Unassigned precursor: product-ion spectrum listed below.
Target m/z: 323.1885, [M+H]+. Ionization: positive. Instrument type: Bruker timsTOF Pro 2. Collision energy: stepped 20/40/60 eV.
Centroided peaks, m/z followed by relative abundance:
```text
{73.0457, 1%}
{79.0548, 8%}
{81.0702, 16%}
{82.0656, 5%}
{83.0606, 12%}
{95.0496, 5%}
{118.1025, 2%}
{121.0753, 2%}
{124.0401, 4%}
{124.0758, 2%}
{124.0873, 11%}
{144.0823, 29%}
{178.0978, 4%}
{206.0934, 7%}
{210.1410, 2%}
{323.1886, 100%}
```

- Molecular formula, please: C16H23FN4O2
- What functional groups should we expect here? amide, lactam, piperidine, pyrazole
- Structure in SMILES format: c1cc(C2C(C(=O)N3CCC(CF)CC3)CC(=O)N2C)n(C)n1
- Name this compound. 4-[4-(fluoromethyl)piperidine-1-carbonyl]-1-methyl-5-(1-methyl-1H-pyrazol-5-yl)pyrrolidin-2-one
